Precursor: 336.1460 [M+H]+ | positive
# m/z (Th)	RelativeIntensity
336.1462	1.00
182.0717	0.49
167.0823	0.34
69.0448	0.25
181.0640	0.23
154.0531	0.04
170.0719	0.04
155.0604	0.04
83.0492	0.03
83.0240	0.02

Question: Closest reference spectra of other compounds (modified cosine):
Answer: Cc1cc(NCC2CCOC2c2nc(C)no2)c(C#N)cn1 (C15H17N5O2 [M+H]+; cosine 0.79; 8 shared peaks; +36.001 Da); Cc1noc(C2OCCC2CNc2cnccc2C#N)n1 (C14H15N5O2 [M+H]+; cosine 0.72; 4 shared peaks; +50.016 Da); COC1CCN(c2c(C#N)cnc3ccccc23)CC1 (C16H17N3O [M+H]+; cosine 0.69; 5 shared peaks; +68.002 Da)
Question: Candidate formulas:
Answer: C12H22ClF4N3O (-0.1 ppm), C18H17N5O2 (+1.5 ppm), C13H18ClN9 (+4.0 ppm); 48 CHNOPSFCl formulas within 10 ppm
Question: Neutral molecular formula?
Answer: C18H17N5O2
Question: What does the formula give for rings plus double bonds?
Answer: 13
Question: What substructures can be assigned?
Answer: nitrile; benzene ring; pyridine
Question: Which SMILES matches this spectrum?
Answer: n1cc(C#N)c(NCC2CCOC2c2nc(C)no2)c2ccccc12
Question: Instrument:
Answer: Bruker timsTOF Pro 2
Question: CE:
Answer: stepped 20/40/60 eV
Question: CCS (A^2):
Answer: 176.7
